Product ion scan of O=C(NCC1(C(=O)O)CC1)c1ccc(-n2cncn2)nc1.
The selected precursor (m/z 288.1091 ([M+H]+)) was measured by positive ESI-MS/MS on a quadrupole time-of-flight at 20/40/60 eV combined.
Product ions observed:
Mass & rel_int % \\
78.035 & 3 \\
91.030 & 5 \\
118.041 & 5 \\
119.049 & 7 \\
124.040 & 3 \\
133.041 & 5 \\
146.036 & 26 \\
148.051 & 2 \\
163.062 & 7 \\
175.062 & 29 \\
243.087 & 3 \\
261.099 & 35 \\
288.110 & 100 \\
CCS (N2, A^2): 176.9
